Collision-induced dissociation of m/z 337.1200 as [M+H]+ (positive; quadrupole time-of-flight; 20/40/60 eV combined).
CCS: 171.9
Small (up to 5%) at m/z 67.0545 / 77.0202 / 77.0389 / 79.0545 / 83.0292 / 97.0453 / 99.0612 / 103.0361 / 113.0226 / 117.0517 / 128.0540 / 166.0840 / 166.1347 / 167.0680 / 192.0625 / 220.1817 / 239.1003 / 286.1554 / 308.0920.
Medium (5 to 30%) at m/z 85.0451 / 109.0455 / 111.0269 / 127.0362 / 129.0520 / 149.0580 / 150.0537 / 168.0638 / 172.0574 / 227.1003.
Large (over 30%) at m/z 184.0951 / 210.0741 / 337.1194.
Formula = C14H19F3N2O2S
Smiles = C1CN(C(=O)NCCc2cccs2)CCC1C(O)C(F)(F)F
